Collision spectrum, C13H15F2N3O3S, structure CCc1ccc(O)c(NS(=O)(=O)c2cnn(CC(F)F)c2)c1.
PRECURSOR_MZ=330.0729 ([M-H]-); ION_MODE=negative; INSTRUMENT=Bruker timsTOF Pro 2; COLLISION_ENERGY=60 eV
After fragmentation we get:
productMz=131.0423 | ab=1000
productMz=91.0293 | ab=289
productMz=111.0356 | ab=145
productMz=91.0105 | ab=50
